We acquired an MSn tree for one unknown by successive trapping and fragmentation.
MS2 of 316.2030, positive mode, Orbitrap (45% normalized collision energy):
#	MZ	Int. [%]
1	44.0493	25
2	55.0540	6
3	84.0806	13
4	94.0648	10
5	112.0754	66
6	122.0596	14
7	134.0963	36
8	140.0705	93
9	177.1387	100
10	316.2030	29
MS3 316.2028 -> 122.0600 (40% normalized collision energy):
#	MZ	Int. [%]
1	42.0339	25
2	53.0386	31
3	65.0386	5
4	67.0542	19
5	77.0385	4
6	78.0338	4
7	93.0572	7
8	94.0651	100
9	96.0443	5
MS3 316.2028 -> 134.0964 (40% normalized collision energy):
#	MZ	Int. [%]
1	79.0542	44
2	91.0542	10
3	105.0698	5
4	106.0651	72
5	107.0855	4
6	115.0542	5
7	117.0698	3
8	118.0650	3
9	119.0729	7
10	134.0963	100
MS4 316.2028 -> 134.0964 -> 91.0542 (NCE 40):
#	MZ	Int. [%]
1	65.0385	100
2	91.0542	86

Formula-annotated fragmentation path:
C18H26N3O2+ -(C11H18N2O)-> C7H8NO+
C18H26N3O2+ -(C9H14N2O2)-> C9H12N+ -(C2H5N)-> C7H7+
Precursor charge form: [M+H]+. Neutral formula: C18H25N3O2. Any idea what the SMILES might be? CN1CCC(C(=O)N2CCC(Cc3cccnc3)CC2)CC1=O.
